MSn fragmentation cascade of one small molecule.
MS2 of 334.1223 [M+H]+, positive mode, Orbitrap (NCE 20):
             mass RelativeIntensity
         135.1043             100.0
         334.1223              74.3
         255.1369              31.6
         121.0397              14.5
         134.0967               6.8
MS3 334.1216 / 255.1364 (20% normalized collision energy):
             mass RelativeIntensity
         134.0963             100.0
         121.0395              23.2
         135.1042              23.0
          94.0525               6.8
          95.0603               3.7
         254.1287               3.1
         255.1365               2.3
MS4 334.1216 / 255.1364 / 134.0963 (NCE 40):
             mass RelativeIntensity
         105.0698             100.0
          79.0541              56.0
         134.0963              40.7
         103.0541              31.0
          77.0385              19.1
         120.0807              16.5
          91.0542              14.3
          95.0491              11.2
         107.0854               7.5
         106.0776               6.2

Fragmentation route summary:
C16H20N3O3S+, minus CH3O2S gives C15H17N3O+, minus C6H5N2O gives C9H12N+
Formula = C16H19N3O3S
Name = 2-[2,5-dimethyl(methylsulfonyl)anilino]-N-(3-pyridinyl)acetamide
Smiles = Cc1ccc(C)c(N(CC(=O)Nc2cccnc2)S(C)(=O)=O)c1
